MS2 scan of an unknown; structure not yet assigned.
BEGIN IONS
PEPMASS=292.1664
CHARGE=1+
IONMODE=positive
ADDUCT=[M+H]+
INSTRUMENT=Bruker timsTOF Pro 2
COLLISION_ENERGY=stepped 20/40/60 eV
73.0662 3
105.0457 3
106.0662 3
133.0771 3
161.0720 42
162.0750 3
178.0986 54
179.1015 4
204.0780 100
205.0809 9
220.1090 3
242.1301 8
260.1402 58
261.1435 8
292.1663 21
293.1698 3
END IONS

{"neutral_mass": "291.1583", "precursor_ion": "C15H22N3O3+", "neutral_losses": "CH4O (methanol) to 260.1402", "formula": "C15H21N3O3", "smiles": "CC(C)(CC(=O)Nc1ccc(N2CCCC2=O)cn1)OC", "name": "3-methoxy-3-methyl-N-[5-(2-oxopyrrolidin-1-yl)pyridin-2-yl]butanamide"}
